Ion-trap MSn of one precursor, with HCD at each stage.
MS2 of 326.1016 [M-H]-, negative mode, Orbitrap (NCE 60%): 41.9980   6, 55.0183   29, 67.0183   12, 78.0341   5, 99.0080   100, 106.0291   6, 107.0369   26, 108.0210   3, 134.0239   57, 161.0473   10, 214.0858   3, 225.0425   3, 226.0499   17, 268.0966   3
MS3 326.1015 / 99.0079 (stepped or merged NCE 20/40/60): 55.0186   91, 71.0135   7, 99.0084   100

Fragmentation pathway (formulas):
C18H16NO5-, minus C14H13NO2 gives C4H3O3-
Formula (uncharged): C18H17NO5. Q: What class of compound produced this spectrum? Benzene and substituted derivatives / Diphenylethers. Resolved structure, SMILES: COc1ccccc1Oc1ccc(N2CC(C(=O)O)CC2=O)cc1.
